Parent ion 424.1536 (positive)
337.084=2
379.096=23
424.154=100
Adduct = [M+H]+
Formula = C22H22ClN5O2
Fragments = 379.096 C20H16ClN4O2+
Class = 1,4-benzodiazepines
Groups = amide, methoxy, benzene ring, aryl chloride
Smiles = CCNC(=O)CC1N=C(c2ccc(Cl)cc2)c2cc(OC)ccc2-n2c(C)nnc21
Instrument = Orbitrap ID-X
Collision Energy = NCE 20
